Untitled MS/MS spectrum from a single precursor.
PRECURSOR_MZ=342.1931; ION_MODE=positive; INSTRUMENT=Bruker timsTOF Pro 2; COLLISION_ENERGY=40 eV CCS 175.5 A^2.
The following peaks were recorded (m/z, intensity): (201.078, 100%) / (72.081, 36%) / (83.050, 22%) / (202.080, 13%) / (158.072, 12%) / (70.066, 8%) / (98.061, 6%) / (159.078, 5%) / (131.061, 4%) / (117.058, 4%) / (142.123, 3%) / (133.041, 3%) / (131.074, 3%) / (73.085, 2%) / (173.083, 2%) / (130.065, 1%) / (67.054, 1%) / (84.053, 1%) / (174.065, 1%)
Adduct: [M+H]+
Formula: C18H23N5O2
Smiles: O=C(NCc1ccnc(-n2cccn2)c1)N(CC1CCOC1)C1CC1
